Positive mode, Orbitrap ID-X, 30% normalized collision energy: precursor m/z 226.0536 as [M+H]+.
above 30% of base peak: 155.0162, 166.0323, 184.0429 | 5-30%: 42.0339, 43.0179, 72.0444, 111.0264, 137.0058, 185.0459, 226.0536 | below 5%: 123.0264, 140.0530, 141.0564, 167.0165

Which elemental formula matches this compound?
C10H11NO3S
Write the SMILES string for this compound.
CC(=O)N1CCc2sc(C(=O)O)cc2C1
Proper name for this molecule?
5-acetyl-4H,5H,6H,7H-thieno[3,2-c]pyridine-2-carboxylic acid
